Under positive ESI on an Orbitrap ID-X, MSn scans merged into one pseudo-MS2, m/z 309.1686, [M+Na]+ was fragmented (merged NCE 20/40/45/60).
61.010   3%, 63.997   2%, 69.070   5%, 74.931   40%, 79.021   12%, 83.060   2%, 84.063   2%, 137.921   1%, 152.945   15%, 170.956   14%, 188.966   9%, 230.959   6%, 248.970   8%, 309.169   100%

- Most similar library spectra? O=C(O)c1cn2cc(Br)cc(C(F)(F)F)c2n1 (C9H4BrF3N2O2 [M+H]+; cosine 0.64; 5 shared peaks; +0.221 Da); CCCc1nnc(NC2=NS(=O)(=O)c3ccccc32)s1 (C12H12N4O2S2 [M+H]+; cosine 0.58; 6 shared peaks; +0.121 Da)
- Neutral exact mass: 286.1794
- What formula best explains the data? C16H22N4O
- PRECURSOR_FORMULA: C16H22N4NaO+
- Which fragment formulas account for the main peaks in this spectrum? 69.070 C5H9+
- Contained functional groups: amide; benzene ring
- 2D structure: CCC(C)(C)c1ccc(C(=O)Nc2nc(C)n(C)n2)cc1
